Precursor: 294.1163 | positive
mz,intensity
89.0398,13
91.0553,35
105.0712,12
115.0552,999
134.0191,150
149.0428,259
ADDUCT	[M+H]+
FORMULA	C15H19NO3S
FRAGMENTS	149.0428 C9H9S+; 134.0191 C8H6S+; 115.0552 C9H7+; 91.0553 C7H7+
DIAGNOSTIC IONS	91.0553 = benzyl/tropylium
SMILES	CCN(CCC(=O)O)C(=O)C1SCCc2ccccc21
INSTRUMENT	Bruker timsTOF Pro 2
COLLISION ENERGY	60 eV
CCS	163.3
